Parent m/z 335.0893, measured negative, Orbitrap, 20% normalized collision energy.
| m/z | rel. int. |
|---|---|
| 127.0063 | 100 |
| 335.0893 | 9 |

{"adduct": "[M-H]-", "neutral_mass": "336.0965", "formula": "C13H16ClF3N4O", "rdbe": "6", "smiles": "O=C(NCC1CCN(CC(F)(F)F)C1)Nc1cncc(Cl)c1"}
